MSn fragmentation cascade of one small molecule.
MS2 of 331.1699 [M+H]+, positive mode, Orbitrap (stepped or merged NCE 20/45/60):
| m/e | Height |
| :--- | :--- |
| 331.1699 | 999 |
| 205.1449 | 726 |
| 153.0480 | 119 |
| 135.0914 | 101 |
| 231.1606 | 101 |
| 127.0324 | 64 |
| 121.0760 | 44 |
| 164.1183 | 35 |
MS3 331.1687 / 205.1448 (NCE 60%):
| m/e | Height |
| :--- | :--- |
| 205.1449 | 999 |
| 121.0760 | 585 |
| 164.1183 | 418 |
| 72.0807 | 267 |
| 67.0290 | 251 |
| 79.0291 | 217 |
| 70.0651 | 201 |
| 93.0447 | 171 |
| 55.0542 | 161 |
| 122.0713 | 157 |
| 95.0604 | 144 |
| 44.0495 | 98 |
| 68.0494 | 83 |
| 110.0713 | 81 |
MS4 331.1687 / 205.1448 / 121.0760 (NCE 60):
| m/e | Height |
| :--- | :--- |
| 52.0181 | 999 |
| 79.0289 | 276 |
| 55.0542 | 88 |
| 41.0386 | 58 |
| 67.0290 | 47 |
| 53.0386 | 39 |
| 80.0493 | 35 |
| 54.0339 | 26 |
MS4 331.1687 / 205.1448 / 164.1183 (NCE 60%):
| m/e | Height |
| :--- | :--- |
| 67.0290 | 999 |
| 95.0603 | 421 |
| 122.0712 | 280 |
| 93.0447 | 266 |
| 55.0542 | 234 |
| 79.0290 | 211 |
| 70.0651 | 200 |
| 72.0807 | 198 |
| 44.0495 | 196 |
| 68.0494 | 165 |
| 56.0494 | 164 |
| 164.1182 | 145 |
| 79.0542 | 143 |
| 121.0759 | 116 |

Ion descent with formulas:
C16H23N6S+, minus C5H6N2S gives C11H17N4+, minus C2H3N gives C9H14N3+
What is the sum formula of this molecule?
C16H22N6S
Tentative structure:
Cc1nc(N2CCCC2)cc(N2CCN(c3nccs3)CC2)n1
